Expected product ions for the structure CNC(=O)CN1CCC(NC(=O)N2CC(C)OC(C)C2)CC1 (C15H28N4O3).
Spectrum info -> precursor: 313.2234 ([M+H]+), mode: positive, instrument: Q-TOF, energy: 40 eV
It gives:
large: [139.0871 [C7H11N2O+]]
medium: [96.0812 [C6H10N+], 142.0870 [C7H12NO2+], 198.1248 [C9H16N3O2+]]
small: [84.0447 [C4H6NO+], 101.0712 [C4H9N2O+], 116.1078 [C6H14NO+], 211.1446 [C11H19N2O2+]]
Collision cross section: 181.7
